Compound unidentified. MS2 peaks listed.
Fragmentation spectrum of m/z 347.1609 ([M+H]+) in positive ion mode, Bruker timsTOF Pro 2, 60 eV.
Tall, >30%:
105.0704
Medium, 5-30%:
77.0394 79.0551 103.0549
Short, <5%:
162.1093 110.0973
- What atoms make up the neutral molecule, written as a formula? C16H24F2N2O2S
- Substructure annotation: tertiary amine, sulfonamide, benzene ring, piperidine
- Enter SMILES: Cc1cccc(CS(=O)(=O)NCC2CCN(CC(F)F)CC2)c1
